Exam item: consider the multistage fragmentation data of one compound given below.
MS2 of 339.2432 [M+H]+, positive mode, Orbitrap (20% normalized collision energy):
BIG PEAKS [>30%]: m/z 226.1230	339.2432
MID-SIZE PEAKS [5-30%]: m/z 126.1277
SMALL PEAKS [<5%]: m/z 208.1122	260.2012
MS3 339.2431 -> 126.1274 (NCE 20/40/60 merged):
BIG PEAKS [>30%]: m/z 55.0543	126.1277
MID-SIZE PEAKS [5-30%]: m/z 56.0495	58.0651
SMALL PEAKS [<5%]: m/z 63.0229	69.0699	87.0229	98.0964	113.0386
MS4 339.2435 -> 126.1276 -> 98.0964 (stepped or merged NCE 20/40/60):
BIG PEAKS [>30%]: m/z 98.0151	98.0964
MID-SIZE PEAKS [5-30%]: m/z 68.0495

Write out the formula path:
C22H31N2O+ -(C14H15NO)-> C8H16N+ -(C2H4)-> C6H12N+
- Formula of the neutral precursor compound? C22H30N2O
- What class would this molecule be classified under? Phenylbutylamines
- Inferred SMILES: c1ccc(C(O)(CCCN2C(C)CCCC2C)c2ccccn2)cc1
- Identified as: Pirmenol
